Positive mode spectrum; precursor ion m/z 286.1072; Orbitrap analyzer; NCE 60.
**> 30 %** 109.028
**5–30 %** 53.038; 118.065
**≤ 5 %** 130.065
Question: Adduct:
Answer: [M+H]+
Question: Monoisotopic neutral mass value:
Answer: 285.1001
Question: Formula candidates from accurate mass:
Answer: C16H15NO4 (-0.6 ppm), C8H19N3O6S (+1.6 ppm), C9H15N7O2S (-3.1 ppm), C11H24ClNOS2 (+4.0 ppm), C10H21Cl2N3O2 (-4.1 ppm); 18 CHNOPSFCl formulas within 5 ppm
Question: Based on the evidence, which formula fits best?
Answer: C16H15NO4
Question: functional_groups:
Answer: carboxylic acid; amide; benzene ring; furan
Question: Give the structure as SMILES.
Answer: Cc1ccc(C(=O)N2CC(CC(=O)O)c3ccccc32)o1
Question: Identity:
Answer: 2-[1-(5-methylfuran-2-carbonyl)-2,3-dihydro-1H-indol-3-yl]acetic acid
